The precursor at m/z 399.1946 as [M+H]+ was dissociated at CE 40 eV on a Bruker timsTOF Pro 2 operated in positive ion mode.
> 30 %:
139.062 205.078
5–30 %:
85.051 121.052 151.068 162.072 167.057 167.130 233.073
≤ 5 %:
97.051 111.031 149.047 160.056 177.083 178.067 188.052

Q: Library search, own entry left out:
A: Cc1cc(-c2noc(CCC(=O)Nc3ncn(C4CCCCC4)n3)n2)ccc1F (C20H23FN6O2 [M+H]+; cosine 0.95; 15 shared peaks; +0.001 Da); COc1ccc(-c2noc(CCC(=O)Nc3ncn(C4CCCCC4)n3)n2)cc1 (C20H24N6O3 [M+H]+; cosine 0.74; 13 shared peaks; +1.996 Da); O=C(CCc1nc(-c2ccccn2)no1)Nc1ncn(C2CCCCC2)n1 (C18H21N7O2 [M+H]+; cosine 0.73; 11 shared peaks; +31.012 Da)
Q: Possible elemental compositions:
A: C22H35ClS2 (+1.1 ppm), C20H23FN6O2 (+1.7 ppm), C11H26F4N6O5 (-6.9 ppm), C13H28FN6O5P (+7.6 ppm); 92 CHNOPSFCl formulas within 10 ppm
Q: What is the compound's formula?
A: C20H23FN6O2
Q: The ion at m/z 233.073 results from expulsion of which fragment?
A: C8H14N4
Q: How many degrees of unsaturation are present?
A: 12
Q: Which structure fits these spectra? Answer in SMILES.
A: Cc1ccc(-c2noc(CCC(=O)Nc3ncn(C4CCCCC4)n3)n2)cc1F
